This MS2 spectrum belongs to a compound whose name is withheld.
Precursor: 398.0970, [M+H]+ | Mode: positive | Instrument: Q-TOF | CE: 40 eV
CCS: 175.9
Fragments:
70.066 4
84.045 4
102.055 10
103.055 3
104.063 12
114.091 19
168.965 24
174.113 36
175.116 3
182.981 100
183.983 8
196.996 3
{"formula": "C18H24BrNO4", "name": "3-[3-(2-bromophenyl)-N-(oxan-4-yl)butanamido]propanoic acid", "smiles": "C(CN(C(=O)CC(C)c1ccccc1Br)C1CCOCC1)C(=O)O"}
